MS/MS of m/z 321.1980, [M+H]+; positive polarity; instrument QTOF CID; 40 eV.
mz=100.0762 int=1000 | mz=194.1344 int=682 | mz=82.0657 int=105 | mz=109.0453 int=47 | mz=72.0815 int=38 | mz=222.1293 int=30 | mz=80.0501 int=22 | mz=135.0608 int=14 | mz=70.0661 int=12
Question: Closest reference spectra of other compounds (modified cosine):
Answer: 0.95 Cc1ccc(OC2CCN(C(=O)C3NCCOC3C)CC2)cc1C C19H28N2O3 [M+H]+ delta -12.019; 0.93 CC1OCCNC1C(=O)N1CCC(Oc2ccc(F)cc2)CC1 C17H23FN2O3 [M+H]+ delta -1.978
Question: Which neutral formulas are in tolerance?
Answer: C15H26F2N2O3 (-1.3 ppm), C18H25FN2O2 (+2.2 ppm), C16H30FO3P (-2.9 ppm), C18H28N2OS (-4.7 ppm); 20 CHNOPSFCl formulas within 10 ppm
Question: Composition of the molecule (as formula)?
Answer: C18H25FN2O2
Question: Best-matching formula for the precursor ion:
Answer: C18H26FN2O2+
Question: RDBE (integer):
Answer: 7
Question: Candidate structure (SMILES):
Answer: CC1OCCNC1C(=O)N1CCC(Cc2ccccc2F)CC1
